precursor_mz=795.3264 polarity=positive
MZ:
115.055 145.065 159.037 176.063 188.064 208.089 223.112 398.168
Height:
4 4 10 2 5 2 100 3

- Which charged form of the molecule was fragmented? [2M+H]+
- What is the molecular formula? C22H21F2N3O2
- For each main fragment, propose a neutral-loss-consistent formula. 223.112 C16H15O+, 159.037 C6H5F2N2O+, 145.065 C10H9O+
- Can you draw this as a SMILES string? C(C(F)F)n1ccc(C(=O)N2Cc3cc(OC)ccc3CC2c2ccccc2)n1
- Instrument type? Bruker timsTOF Pro 2
- Energy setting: 60 eV
- CCS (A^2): 278.7
